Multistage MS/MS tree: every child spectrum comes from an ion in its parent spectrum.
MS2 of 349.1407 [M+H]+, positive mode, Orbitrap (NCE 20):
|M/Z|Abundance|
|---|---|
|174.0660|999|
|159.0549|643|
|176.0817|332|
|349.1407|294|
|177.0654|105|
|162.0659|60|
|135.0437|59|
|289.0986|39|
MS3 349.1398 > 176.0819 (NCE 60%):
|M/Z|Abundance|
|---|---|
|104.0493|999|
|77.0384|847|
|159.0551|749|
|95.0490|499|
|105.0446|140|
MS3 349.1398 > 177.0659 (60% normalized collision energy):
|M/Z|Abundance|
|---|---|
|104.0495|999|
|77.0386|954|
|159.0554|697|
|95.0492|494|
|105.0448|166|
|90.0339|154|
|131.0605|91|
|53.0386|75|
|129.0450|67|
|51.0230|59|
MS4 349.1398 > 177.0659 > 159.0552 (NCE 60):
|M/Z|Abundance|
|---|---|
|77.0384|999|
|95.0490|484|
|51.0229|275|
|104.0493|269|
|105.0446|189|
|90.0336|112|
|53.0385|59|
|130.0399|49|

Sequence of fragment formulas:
C18H17N6O2+ -(C9H7N3O)-> C9H10N3O+
Question: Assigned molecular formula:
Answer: C18H16N6O2
Question: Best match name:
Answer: 7-[(1-methyl-1H-indazol-3-yl)carbonyl]-5,6,7,8-tetrahydropyrazolo[1,5-a]pyrido[4,3-d]pyrimidin-9(1H)-one
Question: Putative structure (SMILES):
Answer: c1(C(=O)N2CCc3nc4cc[nH]n4c(=O)c3C2)nn(C)c2ccccc12
